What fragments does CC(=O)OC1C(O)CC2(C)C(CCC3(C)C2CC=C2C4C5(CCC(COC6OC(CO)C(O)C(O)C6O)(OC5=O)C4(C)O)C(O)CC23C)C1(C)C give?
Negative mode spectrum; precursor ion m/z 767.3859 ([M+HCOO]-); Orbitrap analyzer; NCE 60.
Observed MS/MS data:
# over 30%
59.0135, 71.0135
# 5 to 30%
85.0292, 89.0241, 95.0133, 101.0241, 113.0243
# up to 5%
73.0293
